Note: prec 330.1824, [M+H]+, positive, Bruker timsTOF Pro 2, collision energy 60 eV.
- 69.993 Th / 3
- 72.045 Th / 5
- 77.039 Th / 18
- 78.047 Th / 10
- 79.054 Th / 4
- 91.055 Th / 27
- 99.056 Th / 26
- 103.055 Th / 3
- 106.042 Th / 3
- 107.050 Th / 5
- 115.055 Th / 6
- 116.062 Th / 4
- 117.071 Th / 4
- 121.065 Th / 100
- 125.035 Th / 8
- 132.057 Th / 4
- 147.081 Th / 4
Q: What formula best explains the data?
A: C18H23N3O3
Q: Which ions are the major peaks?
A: 121.065 C8H9O+; 99.056 C4H7N2O+; 91.055 C7H7+; 78.047 C6H6+; 77.039 C6H5+
Q: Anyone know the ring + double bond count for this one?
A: 9
Q: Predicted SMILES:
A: COc1ccc(C2CCCCCN2C(=O)Nc2cc(C)on2)cc1
